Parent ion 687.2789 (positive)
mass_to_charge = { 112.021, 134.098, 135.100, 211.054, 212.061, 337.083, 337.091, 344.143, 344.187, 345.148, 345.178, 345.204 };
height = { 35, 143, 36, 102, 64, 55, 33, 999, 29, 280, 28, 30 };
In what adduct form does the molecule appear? [2M+H]+. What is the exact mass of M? 343.1354. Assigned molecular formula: C18H21N3O2S. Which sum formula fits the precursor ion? C36H43N6O4S2+. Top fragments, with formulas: 211.054 C9H11N2O2S+; 134.098 C9H12N+; 112.021 C5H6NS+. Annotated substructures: amide, lactam, benzene ring, thiazole. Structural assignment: Cc1csc(CNC(=O)C2CC(=O)N(c3cccc(C)c3C)C2)n1. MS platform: Bruker timsTOF Pro 2. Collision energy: 20/40/60 eV combined. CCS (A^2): 244.3.
